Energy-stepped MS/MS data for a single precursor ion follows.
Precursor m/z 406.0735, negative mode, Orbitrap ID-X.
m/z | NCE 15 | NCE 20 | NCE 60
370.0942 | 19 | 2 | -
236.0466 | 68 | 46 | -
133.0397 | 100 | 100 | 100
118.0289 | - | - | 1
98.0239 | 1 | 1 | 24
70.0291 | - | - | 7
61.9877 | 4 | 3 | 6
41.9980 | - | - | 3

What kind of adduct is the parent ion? [M+Cl]-
Chemical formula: C19H18ClN3O3
Assigned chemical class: Organoheterocyclic compounds > Benzisoxazoles
Q: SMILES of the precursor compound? O=C(CCC(=O)Nc1noc2ccccc12)NCCc1ccc(Cl)cc1
Known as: N-(1,2-BENZOXAZOL-3-YL)-N'-[2-(4-CHLOROPHENYL)ETHYL]BUTANEDIAMIDE
